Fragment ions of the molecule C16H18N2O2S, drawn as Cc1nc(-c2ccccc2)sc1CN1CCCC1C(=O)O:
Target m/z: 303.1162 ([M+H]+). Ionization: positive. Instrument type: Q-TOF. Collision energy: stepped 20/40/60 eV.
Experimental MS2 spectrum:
mass 303.116, y 59, ann C16H19N2O2S+ / mass 188.054, y 100, ann C11H10NS+ / mass 176.054, y 54, ann C10H10NS+ / mass 128.071, y 13, ann C6H10NO2+ / mass 104.050, y 7 / mass 100.077, y 12, ann C5H10NO+ / mass 85.011, y 6 / mass 70.066, y 3, ann C4H8N+
